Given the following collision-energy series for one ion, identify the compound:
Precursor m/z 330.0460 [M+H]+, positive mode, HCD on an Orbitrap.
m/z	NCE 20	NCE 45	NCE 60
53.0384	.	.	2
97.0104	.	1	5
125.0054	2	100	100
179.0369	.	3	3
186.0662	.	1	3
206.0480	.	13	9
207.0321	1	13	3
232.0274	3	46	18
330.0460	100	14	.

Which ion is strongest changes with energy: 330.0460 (C16H13ClN3OS+) at the low end, 125.0054 (C6H5OS+) at the high end.
{"fragments": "232.0274 C11H7ClN3O+; 206.0480 C10H9ClN3+; 125.0054 C6H5OS+", "formula": "C16H12ClN3OS", "smiles": "Cc1ccsc1C(=O)Nc1cnc(-c2ccc(Cl)cc2)nc1"}
